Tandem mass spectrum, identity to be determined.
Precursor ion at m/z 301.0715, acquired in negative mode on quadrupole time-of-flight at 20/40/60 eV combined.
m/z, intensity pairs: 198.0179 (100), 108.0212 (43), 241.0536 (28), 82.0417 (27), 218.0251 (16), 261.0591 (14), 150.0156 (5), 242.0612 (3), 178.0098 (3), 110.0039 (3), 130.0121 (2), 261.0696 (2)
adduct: [M-H]-
neutral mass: 302.0791
precursor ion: C12H9F4N4O-
fragments: 241.0536 C12H6FN4O-, 198.0179 C9H3F3NO-, 108.0212 C4H2N3O-
formula: C12H10F4N4O
groups: urea; benzene ring; pyrazole; trifluoromethyl; aryl fluoride
smiles: O=C(Nc1cc[nH]n1)NC(c1ccc(F)cc1)C(F)(F)F
